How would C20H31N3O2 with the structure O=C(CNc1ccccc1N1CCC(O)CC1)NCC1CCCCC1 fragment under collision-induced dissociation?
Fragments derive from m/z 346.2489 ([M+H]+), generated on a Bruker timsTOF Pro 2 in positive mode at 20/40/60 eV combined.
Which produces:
major (30-100%): [346.250 [C20H32N3O2+]]
moderate (5-30%): [119.061 [C7H7N2+] 133.077 [C8H9N2+] 146.085 [C9H10N2+] 161.108 [C10H13N2+] 173.108 [C11H13N2+] 187.124 [C12H15N2+] 205.134 [C12H17N2O+]]
